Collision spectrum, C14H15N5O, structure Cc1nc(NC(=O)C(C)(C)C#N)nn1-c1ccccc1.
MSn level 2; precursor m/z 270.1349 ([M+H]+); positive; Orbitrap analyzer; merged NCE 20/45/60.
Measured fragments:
+++ [30-100%]	270.135 [C14H16N5O+] 201.077 [C10H9N4O+]
++ [5-30%]	203.093 [C10H11N4O+] 185.082 [C10H9N4+] 92.049 117.045 95.049 225.114 [C13H13N4+]
